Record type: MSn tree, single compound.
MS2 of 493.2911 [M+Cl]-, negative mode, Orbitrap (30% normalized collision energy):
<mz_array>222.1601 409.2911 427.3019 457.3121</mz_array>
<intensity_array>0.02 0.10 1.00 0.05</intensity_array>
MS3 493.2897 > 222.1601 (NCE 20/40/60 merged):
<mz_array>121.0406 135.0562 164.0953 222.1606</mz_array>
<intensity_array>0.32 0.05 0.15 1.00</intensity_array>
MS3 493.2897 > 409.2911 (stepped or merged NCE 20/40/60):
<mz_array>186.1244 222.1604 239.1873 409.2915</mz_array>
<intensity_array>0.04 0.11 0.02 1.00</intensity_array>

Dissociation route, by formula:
C21H42ClN6O5- -(C9H22ClN3O4)-> C12H20N3O-
C21H42ClN6O5- -(CH5ClO2)-> C20H37N6O3-
FORMULA	C21H42N6O5
SMILES	CC(C)CC(N)C(=O)NC(CO)C(=O)NC(CCCCN)C(=O)NC(CC(C)C)C(N)=O
NAME	LSKL, Inhibitor of Thrombospondin (TSP-1)
